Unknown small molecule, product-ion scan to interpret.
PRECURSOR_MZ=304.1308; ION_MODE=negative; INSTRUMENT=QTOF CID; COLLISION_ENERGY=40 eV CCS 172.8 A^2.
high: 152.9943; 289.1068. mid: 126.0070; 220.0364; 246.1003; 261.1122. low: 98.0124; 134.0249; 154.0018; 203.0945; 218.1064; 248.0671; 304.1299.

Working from [M-H]-: M = 304.1308 + 1.0073 = 305.1381 Da.
The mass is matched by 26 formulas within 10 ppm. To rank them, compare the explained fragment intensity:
C15H19N3O4 +1.7 ppm, 100%
C13H21F2N3OS +2.4 ppm, 94%
C7H21ClFN7O3 +0.8 ppm, 85%
C9H20N7O3P +5.1 ppm, 83%
No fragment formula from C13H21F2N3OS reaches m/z 98.0124, yet C15H19N3O4 explains it as C3H2N2O2-.
The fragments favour C15H19N3O4 (+1.7 ppm; RDBE 8).
The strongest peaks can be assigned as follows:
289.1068 C14H15N3O4-, loss of a methyl radical (CH3)
248.0671 C11H10N3O4-, loss of C4H8
246.1003 C13H14N2O3-, loss of C2H4NO
220.0364 C9H6N3O4-, loss of C6H12
154.0018 C5H2N2O4-, loss of C10H16N
152.9943 C5HN2O4-, loss of C10H17N
126.0070 C4H2N2O3-, loss of C11H16NO
Parts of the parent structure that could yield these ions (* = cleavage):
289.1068 *Oc1c(C(=O)N2CC3C4CCC(C4)C3C2)[nH]c(=O)[nH]c1=O
154.0018 *Oc1c(C(*)=O)[nH]c(=O)[nH]c1=O
152.9943 *Oc1c(C(*)=O)[nH]c(=O)[nH]c1=O
126.0070 *Oc1c(*)[nH]c(=O)[nH]c1=O
Answer: C15H19N3O4, C1CC2CC1C1CN(C(=O)c3[nH]c(=O)[nH]c(=O)c3OC)CC21
